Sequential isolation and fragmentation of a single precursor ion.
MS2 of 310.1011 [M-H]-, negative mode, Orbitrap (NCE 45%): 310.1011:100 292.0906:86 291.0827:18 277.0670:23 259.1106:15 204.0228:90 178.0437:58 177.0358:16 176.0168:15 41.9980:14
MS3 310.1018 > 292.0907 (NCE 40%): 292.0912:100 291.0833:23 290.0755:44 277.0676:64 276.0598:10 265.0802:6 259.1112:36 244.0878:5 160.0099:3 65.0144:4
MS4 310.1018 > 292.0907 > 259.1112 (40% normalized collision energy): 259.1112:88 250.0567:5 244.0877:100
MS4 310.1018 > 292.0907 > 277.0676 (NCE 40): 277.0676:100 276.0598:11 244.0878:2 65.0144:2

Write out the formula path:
C17H16N3OS- -(H2O)-> C17H14N3S- -(HS)-> C17H13N3-
C17H16N3OS- -(H2O)-> C17H14N3S- -(CH3)-> C16H11N3S-
What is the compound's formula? C17H17N3OS. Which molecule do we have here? 4-ETHYL-N-[2-METHYL-5-(1H-PYRAZOL-5-YL)THIOPHEN-3-YL]BENZAMIDE. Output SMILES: CCc1ccc(C(=O)Nc2cc(-c3ccn[nH]3)sc2C)cc1.
